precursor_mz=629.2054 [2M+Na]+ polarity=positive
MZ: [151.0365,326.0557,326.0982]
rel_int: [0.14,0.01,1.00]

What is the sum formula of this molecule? C14H16F3NO3
Molecular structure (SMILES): Cc1ccc(C(F)(F)F)cc1NC(=O)CC(C)(C)C(=O)O
Instrument: Bruker timsTOF Pro 2
Collision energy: 40 eV
Collision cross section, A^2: 229.2
